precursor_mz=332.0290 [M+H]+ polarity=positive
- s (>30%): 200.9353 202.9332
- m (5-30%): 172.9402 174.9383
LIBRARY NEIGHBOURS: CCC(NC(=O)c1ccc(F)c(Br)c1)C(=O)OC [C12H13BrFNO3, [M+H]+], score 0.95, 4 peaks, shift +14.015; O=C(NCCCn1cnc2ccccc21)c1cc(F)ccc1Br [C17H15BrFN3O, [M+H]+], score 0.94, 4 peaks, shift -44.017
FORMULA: C13H15BrFNO3
SMILES: O(C)C(=O)C(CCC)NC(=O)c1cc(F)ccc1Br
INSTRUMENT: Bruker timsTOF Pro 2
COLLISION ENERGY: 40 eV
CCS: 160.1
